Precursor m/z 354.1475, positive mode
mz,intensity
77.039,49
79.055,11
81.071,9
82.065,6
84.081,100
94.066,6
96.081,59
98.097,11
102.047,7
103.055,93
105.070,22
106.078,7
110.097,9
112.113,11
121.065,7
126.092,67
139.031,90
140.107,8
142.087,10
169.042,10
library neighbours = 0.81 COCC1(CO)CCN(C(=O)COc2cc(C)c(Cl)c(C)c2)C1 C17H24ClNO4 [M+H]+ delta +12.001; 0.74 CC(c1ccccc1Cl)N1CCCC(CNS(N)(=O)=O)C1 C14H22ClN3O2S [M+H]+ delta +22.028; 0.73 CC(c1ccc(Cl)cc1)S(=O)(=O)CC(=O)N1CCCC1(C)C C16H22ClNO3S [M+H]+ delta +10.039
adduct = [M+H]+
neutral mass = 353.1394
candidate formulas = C18H24ClNO4 (+2.4 ppm), C8H23Cl2F2N9 (-5.5 ppm), C14H28NO5PS (-6.7 ppm); 66 CHNOPSFCl formulas within 10 ppm
formula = C18H24ClNO4
precursor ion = C18H25ClNO4+
groups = carboxylic acid, amide, benzene ring, piperidine, aryl chloride
smiles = Cc1cc(OCC(=O)N2CCCC(CCC(=O)O)C2)cc(C)c1Cl
name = 3-{1-[2-(4-chloro-3,5-dimethylphenoxy)acetyl]piperidin-3-yl}propanoic acid
instrument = Bruker timsTOF Pro 2
collision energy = 60 eV
ccs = 186.6
